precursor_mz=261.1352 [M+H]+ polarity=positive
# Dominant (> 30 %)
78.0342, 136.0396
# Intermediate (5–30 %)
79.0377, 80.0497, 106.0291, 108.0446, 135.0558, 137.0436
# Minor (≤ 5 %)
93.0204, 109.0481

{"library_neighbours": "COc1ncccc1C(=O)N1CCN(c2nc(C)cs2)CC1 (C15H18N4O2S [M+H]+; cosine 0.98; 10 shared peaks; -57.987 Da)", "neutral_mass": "260.1273", "candidate_formulas": "C13H16N4O2 (+2.3 ppm), C8H17ClN8 (+5.6 ppm), C7H18F2N4O4 (-6.5 ppm), C8H16F4N4O (+7.3 ppm); 11 CHNOPSFCl formulas within 10 ppm", "formula": "C13H16N4O2", "precursor_ion": "C13H17N4O2+", "fragments": "136.0396 C7H6NO2+; 135.0558 C7H7N2O+; 108.0446 C6H6NO+; 106.0291 C6H4NO+; 80.0497 C5H6N+; 78.0342 C5H4N+", "groups": "amide, methoxy, pyridine, imidazole", "smiles": "COc1ncccc1C(=O)NCCCn1ccnc1", "instrument": "Bruker timsTOF Pro 2", "collision_energy": "60 eV", "ccs": "162.7"}
